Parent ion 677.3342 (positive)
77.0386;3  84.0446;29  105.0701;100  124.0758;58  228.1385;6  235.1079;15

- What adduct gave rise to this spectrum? [2M+H]+
- Suggest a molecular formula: C20H22N2O3
- Elemental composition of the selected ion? C40H45N4O6+
- Assign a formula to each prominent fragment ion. 124.0758 C7H10NO+, 105.0701 C8H9+, 84.0446 C4H6NO+
- Molecular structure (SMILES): Cc1cc(OC(C)c2ccccc2)ccc1NC(=O)C1CCC(=O)N1
- Which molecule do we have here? N-[2-methyl-4-(1-phenylethoxy)phenyl]-5-oxopyrrolidine-2-carboxamide
- Instrument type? Bruker timsTOF Pro 2
- Collision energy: 60 eV
- Collision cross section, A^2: 259.0
